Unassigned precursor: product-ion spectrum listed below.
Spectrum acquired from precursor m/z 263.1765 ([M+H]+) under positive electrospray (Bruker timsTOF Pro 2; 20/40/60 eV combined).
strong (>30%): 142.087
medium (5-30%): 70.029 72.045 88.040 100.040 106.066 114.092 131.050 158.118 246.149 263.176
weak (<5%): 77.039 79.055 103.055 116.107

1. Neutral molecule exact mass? 262.1681
2. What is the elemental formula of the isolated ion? C15H23N2O2+
3. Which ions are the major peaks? 246.149 C15H20NO2+; 142.087 C7H12NO2+; 114.092 C6H12NO+; 106.066 C7H8N+; 100.040 C4H6NO2+; 88.040 C3H6NO2+; 72.045 C3H6NO+; 70.029 C3H4NO+
4. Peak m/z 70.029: C3H4NO+
5. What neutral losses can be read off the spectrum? H3N (ammonia) to 246.149
6. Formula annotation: C15H22N2O2
7. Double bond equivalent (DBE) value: 6
8. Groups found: amide; primary amine; benzene ring; morpholine
9. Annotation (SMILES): CCC1COCCN1C(=O)CC(N)c1ccccc1
